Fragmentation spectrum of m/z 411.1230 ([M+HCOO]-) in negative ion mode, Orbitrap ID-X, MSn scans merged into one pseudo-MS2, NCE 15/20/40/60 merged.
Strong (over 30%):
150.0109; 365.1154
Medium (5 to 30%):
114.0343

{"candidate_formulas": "C20H19ClN4O (+0.2 ppm), C14H26ClF3O3S (+1.3 ppm), C10H25ClFN4O5P (+3.5 ppm); 62 CHNOPSFCl formulas within 5 ppm", "formula": "C20H19ClN4O", "fragments": "150.0109 C8H5ClN-, 114.0343 C8H4N-", "smiles": "CCCn1cnc2cc(CNC(=O)c3cc4cc(Cl)ccc4[nH]3)ccc21", "name": "5-CHLORO-N-[(1-PROPYL-1H-1,3-BENZODIAZOL-5-YL)METHYL]-1H-INDOLE-2-CARBOXAMIDE"}
